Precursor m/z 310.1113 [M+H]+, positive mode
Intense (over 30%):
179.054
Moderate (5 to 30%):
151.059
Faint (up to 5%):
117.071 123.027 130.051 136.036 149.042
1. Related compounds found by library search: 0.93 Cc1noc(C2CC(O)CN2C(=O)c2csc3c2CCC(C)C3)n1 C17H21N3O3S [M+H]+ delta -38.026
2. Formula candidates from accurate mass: C15H19NO4S (+1.8 ppm), C12H20FNO5S (-1.9 ppm), C13H21F2NOS2 (+2.5 ppm); 42 CHNOPSFCl formulas within 10 ppm
3. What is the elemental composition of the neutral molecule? C15H19NO4S
4. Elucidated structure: CC1CCc2c(C(=O)N3CCOC(C(=O)O)C3)csc2C1
5. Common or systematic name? 4-(6-methyl-4,5,6,7-tetrahydro-1-benzothiophene-3-carbonyl)morpholine-2-carboxylic acid
6. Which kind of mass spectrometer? Bruker timsTOF Pro 2
7. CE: 40 eV
8. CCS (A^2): 169.2
